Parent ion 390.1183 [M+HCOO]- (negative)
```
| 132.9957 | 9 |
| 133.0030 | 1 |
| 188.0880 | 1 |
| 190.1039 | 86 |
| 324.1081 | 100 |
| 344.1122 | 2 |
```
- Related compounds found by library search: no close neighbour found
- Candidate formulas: C12H28NO4PS2 (+1.0 ppm), C16H21F2NO3S (-2.7 ppm), C12H17F2N7OS (+5.1 ppm); 66 CHNOPSFCl formulas within 10 ppm
- So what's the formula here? C16H21F2NO3S
- Exercise: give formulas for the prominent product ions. 324.1081 C16H19FNO3S-; 190.1039 C12H13FN-
- Precursor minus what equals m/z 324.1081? CH3FO2
- In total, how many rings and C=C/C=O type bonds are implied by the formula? 6
- Proposed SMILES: CC(C(=O)NCC1(c2c(F)cccc2F)CCCC1)S(C)(=O)=O
- Instrument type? Bruker timsTOF Pro 2
- Collision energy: 20/40/60 eV combined
- Collision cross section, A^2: 181.5
